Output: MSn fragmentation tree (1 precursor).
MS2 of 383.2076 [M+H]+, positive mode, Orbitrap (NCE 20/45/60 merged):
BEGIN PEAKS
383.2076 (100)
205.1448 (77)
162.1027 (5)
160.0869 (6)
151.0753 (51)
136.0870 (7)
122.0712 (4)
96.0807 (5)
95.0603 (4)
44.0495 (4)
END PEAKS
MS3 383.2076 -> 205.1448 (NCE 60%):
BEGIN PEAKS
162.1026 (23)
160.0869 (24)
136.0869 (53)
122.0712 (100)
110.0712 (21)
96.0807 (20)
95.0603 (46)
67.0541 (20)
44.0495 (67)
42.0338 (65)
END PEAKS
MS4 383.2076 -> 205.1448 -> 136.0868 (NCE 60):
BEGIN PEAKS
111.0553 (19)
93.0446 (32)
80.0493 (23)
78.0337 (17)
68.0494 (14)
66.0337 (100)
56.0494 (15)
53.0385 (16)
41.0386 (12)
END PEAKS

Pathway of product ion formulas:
C21H27N4O3+ -(C10H10O3)-> C11H17N4+ -(C4H7N)-> C7H10N3+
Molecular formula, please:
C21H26N4O3
Proposed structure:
COc1ccc(CC(=O)N2CC3CN(c4nccc(C)n4)CC3C2)cc1OC
